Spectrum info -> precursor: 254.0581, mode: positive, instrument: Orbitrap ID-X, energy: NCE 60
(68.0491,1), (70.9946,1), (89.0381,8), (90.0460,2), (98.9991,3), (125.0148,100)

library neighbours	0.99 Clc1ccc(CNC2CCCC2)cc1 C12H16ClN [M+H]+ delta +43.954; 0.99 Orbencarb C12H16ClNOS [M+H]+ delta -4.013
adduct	[M+H]+
formula	C12H12ClNO3
groups	carboxylic acid; lactam; benzene ring; aryl chloride
smiles	O=C(O)C1CC(=O)N(Cc2ccc(Cl)cc2)C1
